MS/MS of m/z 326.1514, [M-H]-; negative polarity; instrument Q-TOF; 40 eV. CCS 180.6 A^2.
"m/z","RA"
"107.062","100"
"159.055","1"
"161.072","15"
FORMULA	C18H21N3O3
FRAGMENTS	161.072 C9H9N2O-, 107.062 C6H7N2-
SMILES	COC(C(=O)NCCC(=O)Nc1cccc(C)n1)c1ccccc1
